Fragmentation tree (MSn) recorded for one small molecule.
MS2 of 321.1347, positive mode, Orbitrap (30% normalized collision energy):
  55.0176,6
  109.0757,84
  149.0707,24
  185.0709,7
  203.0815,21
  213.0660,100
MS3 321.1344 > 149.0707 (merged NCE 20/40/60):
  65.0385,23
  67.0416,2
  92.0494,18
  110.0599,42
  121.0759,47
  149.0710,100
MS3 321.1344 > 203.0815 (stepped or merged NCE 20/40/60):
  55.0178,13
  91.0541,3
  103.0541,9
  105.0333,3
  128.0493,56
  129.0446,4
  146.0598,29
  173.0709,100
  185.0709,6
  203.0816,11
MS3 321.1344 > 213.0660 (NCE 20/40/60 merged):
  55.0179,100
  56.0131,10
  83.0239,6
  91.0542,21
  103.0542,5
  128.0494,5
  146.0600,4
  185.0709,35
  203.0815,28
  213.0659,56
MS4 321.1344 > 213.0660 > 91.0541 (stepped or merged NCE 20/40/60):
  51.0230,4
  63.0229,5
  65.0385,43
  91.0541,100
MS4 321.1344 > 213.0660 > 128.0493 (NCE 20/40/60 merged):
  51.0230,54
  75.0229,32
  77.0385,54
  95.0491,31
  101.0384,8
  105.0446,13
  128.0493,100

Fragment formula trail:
C18H17N4O2+ -(C10H8N2O)-> C8H9N2O+
C18H17N4O2+ -(C6H8N2)-> C12H9N2O2+
adduct: [M+H]+
formula: C18H16N4O2
smiles: O=c1cc(-c2ccccc2)ncn1CC(=O)Nc1ncccc1C
